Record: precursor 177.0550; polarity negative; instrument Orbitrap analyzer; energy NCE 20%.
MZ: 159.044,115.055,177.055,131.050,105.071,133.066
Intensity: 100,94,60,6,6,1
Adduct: [M-H]-. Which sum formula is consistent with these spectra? C10H10O3. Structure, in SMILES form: O=C(O)C1(O)Cc2ccccc2C1. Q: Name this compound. 2-hydroxy-2,3-dihydro-1H-indene-2-carboxylic acid.
